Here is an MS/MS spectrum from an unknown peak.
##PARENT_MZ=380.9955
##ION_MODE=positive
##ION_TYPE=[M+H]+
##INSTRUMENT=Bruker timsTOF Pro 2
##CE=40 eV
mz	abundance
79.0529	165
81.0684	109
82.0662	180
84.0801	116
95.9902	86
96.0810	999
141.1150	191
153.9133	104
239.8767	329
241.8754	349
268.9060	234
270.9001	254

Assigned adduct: [M+H]+. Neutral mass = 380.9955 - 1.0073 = 379.9882 Da.
Elemental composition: C12H17BrN2O3S2, +4.8 ppm, RDBE 5.
Working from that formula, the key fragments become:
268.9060 C5H6BrN2O2S2+, loss of C7H12O
239.8767 C4H3BrNO2S2+, loss of C8H15NO
141.1150 C8H15NO+, loss of C4H3BrNO2S2
96.0810 C6H10N+, loss of C6H8BrNO3S2
84.0801 C5H10N+, loss of C7H8BrNO3S2
82.0662 C5H8N+, loss of C7H10BrNO3S2
79.0529 C6H7+, loss of C6H11BrN2O3S2
Observed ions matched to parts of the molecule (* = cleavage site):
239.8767 *S(=O)(=O)c1nc(C)c(Br)s1
141.1150 *N1CCC2(CCCOC2)C1
ID: c1(C)nc(S(=O)(=O)N2CCC3(CCCOC3)C2)sc1Br  FORMULA: C12H17BrN2O3S2
